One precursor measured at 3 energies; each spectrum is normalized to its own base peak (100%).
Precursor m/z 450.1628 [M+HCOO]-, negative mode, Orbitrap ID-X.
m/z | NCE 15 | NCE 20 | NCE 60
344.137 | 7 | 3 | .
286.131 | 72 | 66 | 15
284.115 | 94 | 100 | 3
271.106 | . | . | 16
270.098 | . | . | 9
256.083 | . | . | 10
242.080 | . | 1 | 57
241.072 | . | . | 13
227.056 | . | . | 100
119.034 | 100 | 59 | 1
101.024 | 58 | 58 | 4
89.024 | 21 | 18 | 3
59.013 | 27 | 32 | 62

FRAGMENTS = 286.131 C14H16N5O2-; 284.115 C14H14N5O2-; 119.034 C4H7O4-; 101.024 C4H5O3-; 89.024 C3H5O3-; 59.013 C2H3O2-
FORMULA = C18H23N5O6
CLASS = Organoheterocyclic compounds / Pteridines and derivatives
NP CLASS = Alkaloids; Pseudoalkaloids; pteridine alkaloids
NAME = Roseoflavin
SMILES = C(O)(Cn1c2nc(=O)[nH]c(=O)c-2nc2cc(C)c(N(C)C)cc21)C(O)C(O)CO
